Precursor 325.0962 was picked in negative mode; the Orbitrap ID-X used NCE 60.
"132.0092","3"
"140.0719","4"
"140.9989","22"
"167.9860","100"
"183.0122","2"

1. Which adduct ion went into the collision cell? [M-H]-
2. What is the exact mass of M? 326.1033
3. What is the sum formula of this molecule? C15H19ClN2O4
4. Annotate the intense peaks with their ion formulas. 167.9860 C7H3ClNO2-; 140.0719 C7H10NO2-
